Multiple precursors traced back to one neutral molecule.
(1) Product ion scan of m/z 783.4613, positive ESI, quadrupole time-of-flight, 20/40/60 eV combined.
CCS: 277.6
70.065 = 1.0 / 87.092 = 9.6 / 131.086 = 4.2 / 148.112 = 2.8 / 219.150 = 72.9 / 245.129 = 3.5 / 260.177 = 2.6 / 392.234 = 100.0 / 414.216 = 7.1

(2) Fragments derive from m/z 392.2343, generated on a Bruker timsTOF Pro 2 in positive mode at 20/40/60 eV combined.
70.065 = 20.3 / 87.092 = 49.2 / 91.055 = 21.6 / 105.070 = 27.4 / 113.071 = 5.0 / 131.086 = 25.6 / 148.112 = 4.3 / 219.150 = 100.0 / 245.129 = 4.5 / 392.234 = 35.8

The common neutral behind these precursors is 391.2270 from 783.4613 as [2M+H]+; 391.2270 from 392.2343 as [M+H]+.
Q: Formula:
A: C24H29N3O2
Q: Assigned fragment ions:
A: from the [M+H]+ precursor, 219.150 C13H19N2O+, 131.086 C10H11+, 105.070 C8H9+, 91.055 C7H7+, 87.092 C4H11N2+
Q: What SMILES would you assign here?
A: O=C(NC1CCN(C(=O)CCc2ccccc2)C1)NC1CCC1c1ccccc1
